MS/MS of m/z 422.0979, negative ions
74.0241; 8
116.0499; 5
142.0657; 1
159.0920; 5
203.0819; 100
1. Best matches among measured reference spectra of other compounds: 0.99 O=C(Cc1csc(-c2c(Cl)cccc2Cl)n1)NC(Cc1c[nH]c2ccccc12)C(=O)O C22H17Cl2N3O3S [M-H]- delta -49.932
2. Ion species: [M-H]-
3. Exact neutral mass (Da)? 423.1053
4. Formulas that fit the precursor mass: C22H18FN3O3S (-0.3 ppm), C17H21F3NO6P (-1.6 ppm), C17H21F4N3OS2 (-2.5 ppm); 109 CHNOPSFCl formulas within 5 ppm
5. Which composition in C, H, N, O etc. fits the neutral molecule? C22H18FN3O3S
6. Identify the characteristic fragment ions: 74.0241 = glycinate
7. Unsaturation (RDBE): 15
8. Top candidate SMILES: N(C(=O)Cc1csc(-c2ccc(F)cc2)n1)C(Cc1c[nH]c2ccccc12)C(=O)O
9. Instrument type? Orbitrap ID-X
10. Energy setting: NCE 30
